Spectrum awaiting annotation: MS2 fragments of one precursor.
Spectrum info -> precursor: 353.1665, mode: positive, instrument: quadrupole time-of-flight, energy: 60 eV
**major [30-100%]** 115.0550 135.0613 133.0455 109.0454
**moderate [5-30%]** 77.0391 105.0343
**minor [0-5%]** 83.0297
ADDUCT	[M+H]+
NEUTRAL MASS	352.1587
FORMULA	C21H21FN2O2
RDBE	12
GROUPS	amide; benzene ring; piperazine; aryl fluoride
SMILES	O=C(c1ccccc1)N1CCN(C(=O)C2(c3ccc(F)cc3)CC2)CC1
